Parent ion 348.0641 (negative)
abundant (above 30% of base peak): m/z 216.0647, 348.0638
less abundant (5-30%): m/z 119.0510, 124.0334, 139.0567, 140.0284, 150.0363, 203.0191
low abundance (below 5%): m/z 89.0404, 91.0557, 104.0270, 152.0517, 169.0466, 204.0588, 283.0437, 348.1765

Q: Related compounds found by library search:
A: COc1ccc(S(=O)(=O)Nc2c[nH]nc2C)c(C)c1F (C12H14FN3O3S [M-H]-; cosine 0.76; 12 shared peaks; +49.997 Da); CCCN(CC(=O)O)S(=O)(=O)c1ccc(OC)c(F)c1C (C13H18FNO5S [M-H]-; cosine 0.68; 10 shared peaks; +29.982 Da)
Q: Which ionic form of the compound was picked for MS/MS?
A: [M-H]-
Q: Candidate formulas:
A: C13H14F3N3O3S (+1.7 ppm), C9H13F5N5O2P (-3.8 ppm), C14H21FNO2PS2 (-6.2 ppm); 105 CHNOPSFCl formulas within 10 ppm
Q: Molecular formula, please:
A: C13H14F3N3O3S
Q: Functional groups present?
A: methoxy, sulfonamide, benzene ring, pyrazole, aryl fluoride
Q: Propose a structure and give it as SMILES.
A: COc1ccc(S(=O)(=O)Nc2cnn(CC(F)F)c2)c(C)c1F
Q: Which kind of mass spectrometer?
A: Bruker timsTOF Pro 2
Q: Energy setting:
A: 20/40/60 eV combined
Q: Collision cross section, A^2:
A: 173.2
